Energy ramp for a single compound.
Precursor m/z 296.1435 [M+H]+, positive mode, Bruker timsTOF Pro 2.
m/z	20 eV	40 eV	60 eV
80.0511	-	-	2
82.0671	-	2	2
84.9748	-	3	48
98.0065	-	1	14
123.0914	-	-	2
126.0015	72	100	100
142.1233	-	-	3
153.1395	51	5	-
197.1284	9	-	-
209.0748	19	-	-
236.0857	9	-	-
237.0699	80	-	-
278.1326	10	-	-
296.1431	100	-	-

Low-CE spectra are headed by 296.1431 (C14H22N3O2S+); high-CE spectra are headed by 126.0015 (C5H4NOS+).
Which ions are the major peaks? 278.1326 C14H20N3OS+, 237.0699 C11H13N2O2S+, 209.0748 C10H13N2OS+, 153.1395 C9H17N2+, 126.0015 C5H4NOS+, 98.0065 C4H4NS+. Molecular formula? C14H21N3O2S. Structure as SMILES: s1cc(C(=O)N2CCCC(C(=O)NCCC)C2)c(C)n1. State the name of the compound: 1-(3-methyl-1,2-thiazole-4-carbonyl)-N-propylpiperidine-3-carboxamide.
